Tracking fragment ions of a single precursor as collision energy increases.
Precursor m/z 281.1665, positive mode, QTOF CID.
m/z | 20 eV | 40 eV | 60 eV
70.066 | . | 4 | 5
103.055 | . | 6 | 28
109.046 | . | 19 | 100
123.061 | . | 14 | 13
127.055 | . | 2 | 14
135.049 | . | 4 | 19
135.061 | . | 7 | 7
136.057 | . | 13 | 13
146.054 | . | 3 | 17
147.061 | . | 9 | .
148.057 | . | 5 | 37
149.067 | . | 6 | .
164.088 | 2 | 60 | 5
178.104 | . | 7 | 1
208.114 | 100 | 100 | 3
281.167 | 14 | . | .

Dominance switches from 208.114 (C12H15FNO+) to 109.046 (C7H6F+) across the collision energy range.
Question: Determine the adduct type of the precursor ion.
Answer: [M+H]+
Question: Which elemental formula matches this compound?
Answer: C15H21FN2O2
Question: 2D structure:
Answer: c1c(F)cccc1C1CN(C(C)C(=O)N(C)C)CCO1
